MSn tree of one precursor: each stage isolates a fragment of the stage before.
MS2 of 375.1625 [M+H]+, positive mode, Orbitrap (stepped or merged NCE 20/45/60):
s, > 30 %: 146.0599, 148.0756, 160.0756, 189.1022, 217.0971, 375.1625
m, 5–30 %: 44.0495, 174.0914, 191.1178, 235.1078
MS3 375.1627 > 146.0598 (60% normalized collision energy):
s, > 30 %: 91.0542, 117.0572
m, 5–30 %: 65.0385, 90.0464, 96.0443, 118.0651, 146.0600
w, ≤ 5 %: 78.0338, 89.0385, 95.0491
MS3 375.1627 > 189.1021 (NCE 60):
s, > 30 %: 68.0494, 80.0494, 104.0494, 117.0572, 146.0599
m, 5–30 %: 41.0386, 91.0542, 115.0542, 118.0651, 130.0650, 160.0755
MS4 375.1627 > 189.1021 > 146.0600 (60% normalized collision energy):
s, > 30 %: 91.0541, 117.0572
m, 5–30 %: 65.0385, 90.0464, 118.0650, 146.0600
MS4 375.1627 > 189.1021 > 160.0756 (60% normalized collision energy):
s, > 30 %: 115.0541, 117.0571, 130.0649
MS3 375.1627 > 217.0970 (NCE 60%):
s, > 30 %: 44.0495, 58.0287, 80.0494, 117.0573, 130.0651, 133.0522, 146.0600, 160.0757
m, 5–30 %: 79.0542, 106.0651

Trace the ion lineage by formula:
C19H21F2N4O2+ -(C10H13F2N3O)-> C9H8NO+
C19H21F2N4O2+ -(C8H8F2N2O)-> C11H13N2O+ -(C2H5N)-> C9H8NO+
C19H21F2N4O2+ -(C8H8F2N2O)-> C11H13N2O+ -(CH3N)-> C10H10NO+
C19H21F2N4O2+ -(C7H8F2N2)-> C12H13N2O2+
formula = C19H20F2N4O2
smiles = CC(NC(=O)N1CC2CC(C1)c1cccc(=O)n1C2)c1c(F)cncc1F
